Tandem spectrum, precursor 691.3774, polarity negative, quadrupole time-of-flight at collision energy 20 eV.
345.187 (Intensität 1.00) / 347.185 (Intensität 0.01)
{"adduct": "[2M-H]-", "neutral_mass": "346.1926", "formula": "C16H30N2O4S"}
